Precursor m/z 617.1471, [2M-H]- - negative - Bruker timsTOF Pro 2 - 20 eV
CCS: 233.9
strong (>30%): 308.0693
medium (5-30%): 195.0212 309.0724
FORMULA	C15H16ClNO4
FRAGMENTS	308.0693 C15H15ClNO4-
SMILES	OC(=O)C1COCCN1C(=O)C1CC1c1ccccc1Cl
